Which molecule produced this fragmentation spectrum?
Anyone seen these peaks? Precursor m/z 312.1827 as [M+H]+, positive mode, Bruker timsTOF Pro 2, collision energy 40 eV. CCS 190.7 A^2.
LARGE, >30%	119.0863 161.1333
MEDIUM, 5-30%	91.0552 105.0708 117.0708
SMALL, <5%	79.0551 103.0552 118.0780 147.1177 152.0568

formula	C17H21N5O
groups	amide, nitrile, benzene ring
smiles	CC(C)Cc1ccc(C(C)NC(=O)Cn2cnnc2C#N)cc1
